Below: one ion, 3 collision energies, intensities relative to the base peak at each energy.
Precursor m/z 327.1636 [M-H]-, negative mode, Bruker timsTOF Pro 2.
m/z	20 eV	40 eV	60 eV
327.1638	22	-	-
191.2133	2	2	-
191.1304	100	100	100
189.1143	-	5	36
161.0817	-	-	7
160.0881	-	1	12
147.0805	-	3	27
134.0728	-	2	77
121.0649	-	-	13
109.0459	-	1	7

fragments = 191.1304 C10H15N4-; 189.1143 C10H13N4-; 160.0881 C9H10N3-; 134.0728 C7H8N3-; 121.0649 C8H9O-
formula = C18H21FN4O
smiles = O=C(Cc1ccccc1F)N1CCC(c2n[nH]c(C3CC3)n2)CC1
